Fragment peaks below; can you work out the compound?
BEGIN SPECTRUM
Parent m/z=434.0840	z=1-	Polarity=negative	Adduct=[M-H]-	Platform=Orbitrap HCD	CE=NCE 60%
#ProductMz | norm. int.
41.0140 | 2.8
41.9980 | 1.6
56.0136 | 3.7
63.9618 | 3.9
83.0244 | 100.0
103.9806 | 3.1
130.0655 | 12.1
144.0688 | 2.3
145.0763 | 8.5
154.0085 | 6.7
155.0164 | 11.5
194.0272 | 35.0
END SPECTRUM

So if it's [M-H]-, the molecule itself is 434.0840 + 1.0073 = 435.0913 Da.
Searched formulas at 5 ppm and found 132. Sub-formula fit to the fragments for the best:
C13H22N7O4PS2 +0.1 ppm, 100%
C12H15F6N7O2S +0.1 ppm, 100%
C20H14FN7O2S -0.2 ppm, 100%
C19H21N3O5S2 -2.3 ppm, 100%
Parsimony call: C19H21N3O5S2 (-2.3 ppm, RDBE 11) beats C13H22N7O4PS2, which covers the fragments equally but needs more heteroatom kinds.
Interpreting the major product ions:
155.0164 C7H7O2S-, loss of C12H13N3O3S
103.9806 C2H2NO2S-, loss of C17H18N2O3S
83.0244 C3H3N2O-, loss of C16H17NO4S2
63.9618 O2S-, loss of C19H20N3O3S
Fragment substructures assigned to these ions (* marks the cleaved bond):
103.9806 *CCNS(*)(=O)=O
The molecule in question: 4-METHYL-N-(2-{3-[(4-METHYLBENZENESULFONYL)METHYL]-1,2,4-OXADIAZOL-5-YL}ETHYL)BENZENE-1-SULFONAMIDE (C19H21N3O5S2), SMILES Cc1ccc(S(=O)(=O)Cc2noc(CCNS(=O)(=O)c3ccc(C)cc3)n2)cc1.
